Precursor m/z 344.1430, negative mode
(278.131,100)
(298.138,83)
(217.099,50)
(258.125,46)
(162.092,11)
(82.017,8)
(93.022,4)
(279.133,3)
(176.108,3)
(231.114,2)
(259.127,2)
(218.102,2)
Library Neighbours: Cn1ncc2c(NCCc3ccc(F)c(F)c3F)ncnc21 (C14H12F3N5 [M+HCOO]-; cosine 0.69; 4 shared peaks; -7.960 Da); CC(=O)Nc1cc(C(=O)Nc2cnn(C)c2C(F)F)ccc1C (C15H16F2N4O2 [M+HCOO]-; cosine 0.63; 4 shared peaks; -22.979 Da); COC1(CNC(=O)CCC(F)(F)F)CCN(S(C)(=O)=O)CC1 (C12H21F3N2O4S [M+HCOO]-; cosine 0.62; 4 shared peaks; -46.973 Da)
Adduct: [M+HCOO]-
Neutral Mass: 299.1445
Formula: C14H19F2N3O2
Fragments: 298.138 C14H18F2N3O2-; 278.131 C14H17FN3O2-; 258.125 C14H16N3O2-; 162.092 C10H12NO-; 93.022 C5H3NO-; 82.017 C3H2N2O-
Smiles: O=C(NCc1ccnc(OC2CCCC2)c1)NCC(F)F
Instrument: Bruker timsTOF Pro 2
Collision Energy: 20/40/60 eV combined
Ccs: 185.2
